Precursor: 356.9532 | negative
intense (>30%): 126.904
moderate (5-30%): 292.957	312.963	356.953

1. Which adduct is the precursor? [M-H]-
2. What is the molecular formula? C12H8FIN2O2
3. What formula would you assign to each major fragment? 312.963 C11H7FIN2-, 292.957 C11H6IN2-, 126.904 I-
4. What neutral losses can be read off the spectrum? CO2 (carbon dioxide) to 312.963
5. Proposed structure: O=C(O)c1ccncc1Nc1ccc(I)cc1F
6. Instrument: Orbitrap ID-X
7. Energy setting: NCE 20/30 merged
